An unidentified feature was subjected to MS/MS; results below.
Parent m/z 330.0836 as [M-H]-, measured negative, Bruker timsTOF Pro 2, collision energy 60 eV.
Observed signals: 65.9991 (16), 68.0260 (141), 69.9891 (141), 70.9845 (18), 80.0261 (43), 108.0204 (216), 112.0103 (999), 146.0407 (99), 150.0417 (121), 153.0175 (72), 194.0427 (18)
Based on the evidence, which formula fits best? C15H14FN5OS. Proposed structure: Cc1nc(NC(=O)Cn2cncn2)sc1Cc1cccc(F)c1.
